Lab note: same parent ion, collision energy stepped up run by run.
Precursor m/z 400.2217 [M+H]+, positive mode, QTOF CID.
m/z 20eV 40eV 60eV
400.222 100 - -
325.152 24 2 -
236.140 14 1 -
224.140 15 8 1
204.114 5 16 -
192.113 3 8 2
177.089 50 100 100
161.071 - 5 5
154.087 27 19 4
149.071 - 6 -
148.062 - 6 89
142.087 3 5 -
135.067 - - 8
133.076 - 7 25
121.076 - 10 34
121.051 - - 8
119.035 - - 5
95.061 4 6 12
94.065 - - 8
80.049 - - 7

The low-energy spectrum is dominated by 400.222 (C18H26N9O2+), the high-energy spectrum by 177.089 (C7H9N6+).
- Annotate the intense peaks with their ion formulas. 325.152 C15H17N8O+; 236.140 C12H18N3O2+; 224.140 C11H18N3O2+; 204.114 C11H14N3O+; 177.089 C7H9N6+; 154.087 C8H12NO2+; 148.062 C6H6N5+; 133.076 C8H9N2+
- Neutral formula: C18H25N9O2
- Structure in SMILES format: COCCN1C(=O)CC(CNc2nc(N)nc3c2cnn3C)C1c1cnn(C)c1
